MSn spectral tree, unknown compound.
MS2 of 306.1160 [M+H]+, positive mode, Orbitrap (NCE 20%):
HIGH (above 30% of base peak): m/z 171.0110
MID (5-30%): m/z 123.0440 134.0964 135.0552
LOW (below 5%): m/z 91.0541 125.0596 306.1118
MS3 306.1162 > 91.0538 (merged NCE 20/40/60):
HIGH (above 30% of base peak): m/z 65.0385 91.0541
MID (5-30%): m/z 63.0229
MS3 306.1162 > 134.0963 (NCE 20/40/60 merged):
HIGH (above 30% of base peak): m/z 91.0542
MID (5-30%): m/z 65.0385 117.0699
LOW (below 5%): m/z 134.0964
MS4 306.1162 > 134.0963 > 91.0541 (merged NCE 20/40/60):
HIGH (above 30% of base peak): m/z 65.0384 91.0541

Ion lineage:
C16H20NO3S+ -(C9H13NO3S)-> C7H7+
C16H20NO3S+ -(C7H8O3S)-> C9H12N+ -(C2H5N)-> C7H7+
formula: C16H19NO3S
smiles: c1ccccc1CCCNS(=O)(=O)c1ccc(OC)cc1
